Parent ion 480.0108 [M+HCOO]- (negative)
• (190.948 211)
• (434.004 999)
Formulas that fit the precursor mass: C14H7FN7O7P (-0.6 ppm), C14H17Cl2F2NO6S (+1.0 ppm), C17H19Cl2NO4S2 (-1.5 ppm), C15H11FN7O2PS2 (-2.6 ppm); 149 CHNOPSFCl formulas within 5 ppm. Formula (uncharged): C17H19Cl2NO4S2. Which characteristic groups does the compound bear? methoxy, sulfonamide, thioether, benzene ring, aryl chloride. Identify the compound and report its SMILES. COc1ccc(S(=O)(=O)NCCSCc2ccc(Cl)cc2Cl)cc1OC. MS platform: Orbitrap ID-X. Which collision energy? 15% (normalized).
